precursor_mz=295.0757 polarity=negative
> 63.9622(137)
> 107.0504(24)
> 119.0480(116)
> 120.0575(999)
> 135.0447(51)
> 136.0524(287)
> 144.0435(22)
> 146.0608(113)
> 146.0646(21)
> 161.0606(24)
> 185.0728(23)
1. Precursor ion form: [M-H]-
2. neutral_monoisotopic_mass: 296.0831
3. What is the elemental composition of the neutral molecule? C13H16N2O4S
4. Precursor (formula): C13H15N2O4S-
5. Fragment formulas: 120.0575 C8H8O-; 63.9622 O2S-
6. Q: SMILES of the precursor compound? COc1cc(C)c(S(=O)(=O)Nc2nocc2C)cc1C
7. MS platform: Bruker timsTOF Pro 2
8. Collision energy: 60 eV
9. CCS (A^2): 180.0
